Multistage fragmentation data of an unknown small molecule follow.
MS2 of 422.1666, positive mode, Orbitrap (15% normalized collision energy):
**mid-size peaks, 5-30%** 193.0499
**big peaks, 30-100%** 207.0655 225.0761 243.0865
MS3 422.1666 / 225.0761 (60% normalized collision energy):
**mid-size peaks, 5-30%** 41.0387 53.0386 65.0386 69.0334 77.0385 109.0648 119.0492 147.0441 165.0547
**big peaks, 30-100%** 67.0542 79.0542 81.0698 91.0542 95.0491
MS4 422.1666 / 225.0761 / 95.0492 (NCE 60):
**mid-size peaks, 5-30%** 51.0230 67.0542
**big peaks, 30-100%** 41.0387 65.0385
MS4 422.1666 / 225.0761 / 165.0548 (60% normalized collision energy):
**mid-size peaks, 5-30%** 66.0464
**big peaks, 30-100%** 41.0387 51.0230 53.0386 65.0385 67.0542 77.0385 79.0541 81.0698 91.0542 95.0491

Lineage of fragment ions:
C17H28NO11+, minus C6H15NO6 gives C11H13O5+, minus C5H6O4 gives C6H7O+
C17H28NO11+, minus C6H15NO6 gives C11H13O5+, minus C2H4O2 gives C9H9O3+
Ion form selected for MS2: [M+NH4]+. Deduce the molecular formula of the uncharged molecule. C17H24O11. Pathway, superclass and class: Terpenoids / Monoterpenoids. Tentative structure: COC(=O)C1=COC(OC2OC(CO)C(O)C(O)C2O)C2C(C)CC(=O)C12O. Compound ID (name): Hastatoside.
